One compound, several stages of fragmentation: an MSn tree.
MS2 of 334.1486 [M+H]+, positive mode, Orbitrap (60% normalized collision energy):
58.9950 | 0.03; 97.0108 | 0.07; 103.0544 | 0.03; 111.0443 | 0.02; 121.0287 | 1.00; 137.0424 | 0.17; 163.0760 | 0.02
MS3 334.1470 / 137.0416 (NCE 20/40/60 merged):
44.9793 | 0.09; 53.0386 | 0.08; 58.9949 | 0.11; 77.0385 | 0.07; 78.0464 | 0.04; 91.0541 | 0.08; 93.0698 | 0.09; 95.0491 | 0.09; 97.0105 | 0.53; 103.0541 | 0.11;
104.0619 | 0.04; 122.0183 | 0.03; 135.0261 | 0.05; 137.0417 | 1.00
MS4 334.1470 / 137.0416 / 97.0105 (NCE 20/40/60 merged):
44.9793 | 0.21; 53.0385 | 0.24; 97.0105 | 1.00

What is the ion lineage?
C18H24NO3S+, minus C10H15NO3 gives C8H9S+, minus C3H4 gives C5H5S+
{"formula": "C18H23NO3S", "smiles": "CC(C)Oc1ccc(C(=O)NCC(C)(O)Cc2ccsc2)cc1"}
